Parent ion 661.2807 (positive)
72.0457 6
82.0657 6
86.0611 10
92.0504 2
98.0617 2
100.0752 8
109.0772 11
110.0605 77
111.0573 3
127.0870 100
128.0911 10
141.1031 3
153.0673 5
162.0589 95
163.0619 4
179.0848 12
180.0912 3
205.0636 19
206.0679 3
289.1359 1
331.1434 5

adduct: [2M+H]+
neutral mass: 330.1362
formula: C13H22N4O4S
fragments: 205.0636 C7H13N2O3S+; 179.0848 C6H15N2O2S+; 162.0589 C6H12NO2S+; 127.0870 C6H11N2O+; 110.0605 C6H8NO+; 109.0772 C6H9N2+; 100.0752 C5H10NO+; 86.0611 C4H8NO+
groups: sulfonamide; urea; piperidine
smiles: n1oc(C)c(NC(=O)NC2CCCN(S(C)(=O)=O)C2)c1CC
name: 3-(3-ethyl-5-methyl-1,2-oxazol-4-yl)-1-(1-methanesulfonylpiperidin-3-yl)urea
instrument: Bruker timsTOF Pro 2
collision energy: 60 eV
ccs: 239.3
